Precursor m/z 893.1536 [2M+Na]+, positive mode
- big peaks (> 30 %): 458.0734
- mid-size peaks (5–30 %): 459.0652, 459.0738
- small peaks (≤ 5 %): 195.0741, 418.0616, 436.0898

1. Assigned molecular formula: C18H15F2N5O4S
2. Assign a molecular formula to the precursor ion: C36H30F4N10NaO8S2+
3. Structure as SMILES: c12cc(S(=O)(=O)NC(C)c3nc4ccccc4n3C(F)F)ccc1[nH]c(=O)[nH]c2=O
4. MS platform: Bruker timsTOF Pro 2
5. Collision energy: stepped 20/40/60 eV
